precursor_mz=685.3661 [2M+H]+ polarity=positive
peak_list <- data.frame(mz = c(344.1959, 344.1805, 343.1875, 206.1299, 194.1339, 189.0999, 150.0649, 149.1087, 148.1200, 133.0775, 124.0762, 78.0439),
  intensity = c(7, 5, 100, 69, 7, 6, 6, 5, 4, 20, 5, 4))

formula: C17H22N6O2
smiles: Cc1cc(C(=O)NCC2CCC(=O)N(C)C2c2cnn(C)c2)cnn1
instrument: Bruker timsTOF Pro 2
collision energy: stepped 20/40/60 eV
